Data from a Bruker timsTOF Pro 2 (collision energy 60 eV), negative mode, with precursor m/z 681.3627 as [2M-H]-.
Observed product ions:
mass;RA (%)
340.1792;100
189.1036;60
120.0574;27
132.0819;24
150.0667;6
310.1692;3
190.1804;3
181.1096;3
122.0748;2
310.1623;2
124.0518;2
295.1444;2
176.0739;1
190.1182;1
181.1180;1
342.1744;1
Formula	C18H23N5O2
Smiles	Cc1nc(C2CC2)ccc1C(=O)N(C)CC1OCCC1c1ncn[nH]1
